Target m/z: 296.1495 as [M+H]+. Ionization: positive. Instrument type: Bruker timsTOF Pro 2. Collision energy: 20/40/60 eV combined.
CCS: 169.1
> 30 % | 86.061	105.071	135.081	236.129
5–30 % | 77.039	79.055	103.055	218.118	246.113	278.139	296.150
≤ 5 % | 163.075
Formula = C15H21NO5
Fragments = 236.129 C13H18NO3+, 135.081 C9H11O+, 105.071 C8H9+
Smiles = COC(=O)C(C)(O)CNC(=O)COc1cc(C)ccc1C
Name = methyl 3-[2-(2,5-dimethylphenoxy)acetamido]-2-hydroxy-2-methylpropanoate
